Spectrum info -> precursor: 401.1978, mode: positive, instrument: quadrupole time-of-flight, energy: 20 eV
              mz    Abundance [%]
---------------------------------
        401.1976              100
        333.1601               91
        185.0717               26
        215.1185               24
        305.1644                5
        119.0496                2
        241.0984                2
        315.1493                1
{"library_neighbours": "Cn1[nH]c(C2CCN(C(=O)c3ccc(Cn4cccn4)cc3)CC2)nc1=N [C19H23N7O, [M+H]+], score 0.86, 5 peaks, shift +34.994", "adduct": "[M+H]+", "formula": "C24H24N4O2", "smiles": "Cc1cccc2nc(C3CCN(C(=O)c4ccc(Cn5cccn5)cc4)CC3)oc12"}
